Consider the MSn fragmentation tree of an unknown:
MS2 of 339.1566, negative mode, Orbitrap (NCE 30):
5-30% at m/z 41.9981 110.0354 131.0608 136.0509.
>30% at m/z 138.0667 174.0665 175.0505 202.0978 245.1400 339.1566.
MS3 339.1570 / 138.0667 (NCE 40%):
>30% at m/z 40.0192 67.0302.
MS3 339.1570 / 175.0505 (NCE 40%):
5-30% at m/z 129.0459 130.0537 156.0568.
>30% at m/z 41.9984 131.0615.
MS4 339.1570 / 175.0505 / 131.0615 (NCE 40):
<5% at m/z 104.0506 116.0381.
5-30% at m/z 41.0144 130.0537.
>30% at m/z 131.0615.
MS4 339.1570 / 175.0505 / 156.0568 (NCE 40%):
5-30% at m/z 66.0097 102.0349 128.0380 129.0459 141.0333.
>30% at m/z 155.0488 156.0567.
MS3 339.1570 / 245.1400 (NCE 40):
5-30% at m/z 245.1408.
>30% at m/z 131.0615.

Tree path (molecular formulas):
C17H19N6O2-, minus C11H11N3O gives C6H8N3O-
C17H19N6O2-, minus C4H2N2O gives C13H17N4O-
What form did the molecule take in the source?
[M-H]-
Which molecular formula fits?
C17H20N6O2
Write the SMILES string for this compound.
CCN(CCNC(=O)c1ccn[nH]1)C(=O)c1cc(C)cc2cn[nH]c12
